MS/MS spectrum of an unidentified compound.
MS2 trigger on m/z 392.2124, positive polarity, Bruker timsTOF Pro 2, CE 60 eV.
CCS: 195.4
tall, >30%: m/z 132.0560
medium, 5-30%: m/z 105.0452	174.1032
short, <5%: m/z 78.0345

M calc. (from [M+H]+): 392.2124 - 1.0073 = 391.2051 Da
Taking C19H29N5O2S from the 62 candidates at 10 ppm (+2.4 ppm error, RDBE 8).
Subformula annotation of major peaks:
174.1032 C10H12N3+, loss of C9H18N2O2S
132.0560 C7H6N3+, loss of C12H24N2O2S
Candidate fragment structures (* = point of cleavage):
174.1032 *Cc1cnc2c(cnn2C(C)C)c1
132.0560 *Cc1cnc2c(cnn2*)c1
Structure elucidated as C1(N2CCS(=O)(=O)CC2)CCN(Cc2cnc3c(cnn3C(C)C)c2)CC1; its formula is C19H29N5O2S.
